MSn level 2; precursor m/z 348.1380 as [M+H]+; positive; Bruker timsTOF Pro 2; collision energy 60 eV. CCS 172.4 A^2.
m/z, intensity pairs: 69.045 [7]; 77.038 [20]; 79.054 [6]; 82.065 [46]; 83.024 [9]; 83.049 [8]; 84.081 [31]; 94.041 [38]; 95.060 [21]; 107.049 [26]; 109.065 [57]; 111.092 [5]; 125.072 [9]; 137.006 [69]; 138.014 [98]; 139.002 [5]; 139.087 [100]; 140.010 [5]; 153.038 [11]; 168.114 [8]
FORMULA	C17H21N3O3S
SMILES	COc1cccc(SCC(=O)N2CCCC(c3nc(C)no3)C2)c1
NAME	2-[(3-methoxyphenyl)sulfanyl]-1-[3-(3-methyl-1,2,4-oxadiazol-5-yl)piperidin-1-yl]ethan-1-one
